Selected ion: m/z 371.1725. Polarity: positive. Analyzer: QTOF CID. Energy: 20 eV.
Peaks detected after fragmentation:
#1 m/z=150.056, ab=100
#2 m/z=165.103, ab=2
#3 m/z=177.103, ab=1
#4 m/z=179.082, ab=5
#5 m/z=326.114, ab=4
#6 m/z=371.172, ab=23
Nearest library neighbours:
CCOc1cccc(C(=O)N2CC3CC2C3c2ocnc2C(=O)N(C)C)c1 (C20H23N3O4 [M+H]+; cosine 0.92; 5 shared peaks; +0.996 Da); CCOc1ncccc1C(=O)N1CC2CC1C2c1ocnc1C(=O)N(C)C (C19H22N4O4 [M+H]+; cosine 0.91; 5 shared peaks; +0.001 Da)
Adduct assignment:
[M+H]+
Which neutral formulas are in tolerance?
C17H27N2O5P (-1.4 ppm), C19H22N4O4 (+3.0 ppm), C18H25F2N2O2P (+8.2 ppm), C12H27FN6O2S2 (+8.5 ppm), C18H27ClF4O (-9.3 ppm); 76 CHNOPSFCl formulas within 10 ppm
Molecular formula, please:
C19H22N4O4
Detected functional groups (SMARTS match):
amide; methoxy; pyridine; pyrrolidine
Give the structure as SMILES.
COc1nc(C)ccc1C(=O)N1CC2CC1C2c1ocnc1C(=O)N(C)C
